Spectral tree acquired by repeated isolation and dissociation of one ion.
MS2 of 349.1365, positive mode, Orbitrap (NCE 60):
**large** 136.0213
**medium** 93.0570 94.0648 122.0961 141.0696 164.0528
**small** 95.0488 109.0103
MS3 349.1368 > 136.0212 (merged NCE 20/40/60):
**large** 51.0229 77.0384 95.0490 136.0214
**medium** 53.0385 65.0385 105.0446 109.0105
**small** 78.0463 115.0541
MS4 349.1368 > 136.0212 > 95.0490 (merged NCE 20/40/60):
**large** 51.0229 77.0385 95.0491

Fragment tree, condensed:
C21H21N2OS+ -(C14H15NO)-> C7H6NS+
1. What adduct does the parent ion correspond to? [M+H]+
2. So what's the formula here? C21H20N2OS
3. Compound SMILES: CCN(C(=S)NC(=O)Cc1cccc2ccccc12)c1ccccc1
